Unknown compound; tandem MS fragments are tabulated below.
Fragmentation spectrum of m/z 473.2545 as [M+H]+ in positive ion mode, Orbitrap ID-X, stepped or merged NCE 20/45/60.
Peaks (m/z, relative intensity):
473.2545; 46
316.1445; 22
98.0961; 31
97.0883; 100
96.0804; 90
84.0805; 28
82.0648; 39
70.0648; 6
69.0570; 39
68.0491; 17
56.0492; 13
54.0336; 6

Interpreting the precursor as [M+H]+ gives M = 473.2545 - 1.0073, i.e. 472.2472 Da.
Note: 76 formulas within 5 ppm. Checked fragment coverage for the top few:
C18H30F2N10O3 +0.4 ppm, 100%
C28H32N4O3 -0.5 ppm, 100%
C20H42ClN2O6P +0.7 ppm, 100%
C19H34FN8O3P -0.7 ppm, 100%
C21H37F4N2O3P -1.2 ppm, 100%
Equal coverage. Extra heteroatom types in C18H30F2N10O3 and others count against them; C28H32N4O3 stands (-0.5 ppm, RDBE 15).
Main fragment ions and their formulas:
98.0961 C6H12N+, loss of C22H21N3O3
97.0883 C6H11N+, loss of C22H22N3O3
96.0804 C6H10N+, loss of C22H23N3O3
82.0648 C5H8N+, loss of C23H25N3O3
69.0570 C4H7N+, loss of C24H26N3O3
Bond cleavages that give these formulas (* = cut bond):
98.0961 *CCN1CCCC1
97.0883 *CCN1CCCC1
96.0804 *CCN1CCCC1
82.0648 *CN1CCCC1
Solution: Pacritinib (C28H32N4O3), SMILES C1=CCOCc2cc(ccc2OCCN2CCCC2)Nc2nccc(n2)-c2cccc(c2)COC1.
Any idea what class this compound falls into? Benzenoids / Phenol ethers
